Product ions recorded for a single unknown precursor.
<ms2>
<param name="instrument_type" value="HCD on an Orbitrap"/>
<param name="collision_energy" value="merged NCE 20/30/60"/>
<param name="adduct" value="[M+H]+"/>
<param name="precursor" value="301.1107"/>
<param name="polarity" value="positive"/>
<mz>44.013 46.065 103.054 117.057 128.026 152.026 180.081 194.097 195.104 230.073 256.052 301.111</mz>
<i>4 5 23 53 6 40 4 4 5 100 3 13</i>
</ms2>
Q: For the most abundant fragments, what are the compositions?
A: 230.073 C14H13ClN+; 152.026 C8H7ClN+; 128.026 C6H7ClN+; 117.057 C8H7N+; 103.054 C8H7+
Q: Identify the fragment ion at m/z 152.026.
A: C8H7ClN+
Q: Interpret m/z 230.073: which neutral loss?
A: C3H5NO
Q: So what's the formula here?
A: C17H17ClN2O
Q: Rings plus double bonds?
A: 10
Q: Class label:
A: Organoheterocyclic compounds / Benzoxazines
Q: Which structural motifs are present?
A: aniline nitrogen; benzene ring; aryl chloride
Q: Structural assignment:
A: CCN=C1Nc2ccc(Cl)cc2C(C)(c2ccccc2)O1
